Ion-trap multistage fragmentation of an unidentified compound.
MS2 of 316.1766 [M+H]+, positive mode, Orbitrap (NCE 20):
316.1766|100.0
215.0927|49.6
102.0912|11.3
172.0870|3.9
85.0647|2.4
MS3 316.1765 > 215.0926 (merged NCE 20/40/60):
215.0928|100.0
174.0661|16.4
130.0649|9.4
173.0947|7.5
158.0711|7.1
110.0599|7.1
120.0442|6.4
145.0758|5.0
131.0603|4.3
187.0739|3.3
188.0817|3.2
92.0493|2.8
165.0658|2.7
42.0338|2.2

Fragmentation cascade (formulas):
C16H22N5O2+ -(C5H11NO)-> C11H11N4O+
Deduce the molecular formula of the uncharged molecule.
C16H21N5O2
SMILES:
Cn1nccc1-c1ccc(CNC(=O)NC2CCOCC2)cn1
